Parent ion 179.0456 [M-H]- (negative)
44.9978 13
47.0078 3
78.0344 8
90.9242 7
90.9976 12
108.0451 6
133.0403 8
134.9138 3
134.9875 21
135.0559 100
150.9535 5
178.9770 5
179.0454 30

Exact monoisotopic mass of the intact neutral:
180.0535
Which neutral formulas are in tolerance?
C6H10F2N2S (-2.2 ppm), C8H8N2O3 (-3.4 ppm)
Formula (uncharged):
C8H8N2O3
Annotate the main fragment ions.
135.0559 C7H7N2O-, 133.0403 C7H5N2O-, 44.9978 CHO2-
Determine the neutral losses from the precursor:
CO2 (carbon dioxide) to 135.0559, CH2O2 (formic acid (or H2O + CO)) to 133.0403
Resolved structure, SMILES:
c1ncccc1C(=O)NCC(=O)O
Structure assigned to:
Nicotinuric acid
Which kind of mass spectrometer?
Orbitrap ID-X
Energy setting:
NCE 20/30/60 merged
